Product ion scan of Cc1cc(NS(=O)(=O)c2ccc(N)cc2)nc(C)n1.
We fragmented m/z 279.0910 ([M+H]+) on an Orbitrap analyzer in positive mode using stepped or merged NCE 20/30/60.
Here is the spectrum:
strong (>30%): 124.087 [C6H10N3+] 279.092 [C12H15N4O2S+]
medium (5-30%): 92.049 [C6H6N+] 108.044 204.044 156.011 [C6H6NO2S+] 65.038 186.033 [C6H8N3O2S+] 110.060 83.060
weak (<5%): 122.071 [C6H8N3+] 42.034 82.052
